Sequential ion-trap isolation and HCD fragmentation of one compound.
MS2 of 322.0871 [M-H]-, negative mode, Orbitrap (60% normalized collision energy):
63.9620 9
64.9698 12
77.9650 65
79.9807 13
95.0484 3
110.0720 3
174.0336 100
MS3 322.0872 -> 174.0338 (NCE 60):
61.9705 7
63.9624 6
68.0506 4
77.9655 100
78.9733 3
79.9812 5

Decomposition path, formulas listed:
C14H16N3O4S- -(C9H8O2)-> C5H8N3O2S-
1. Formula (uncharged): C14H17N3O4S
2. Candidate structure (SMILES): Cc1cnn(C)c1S(=O)(=O)NCc1ccccc1CC(=O)O
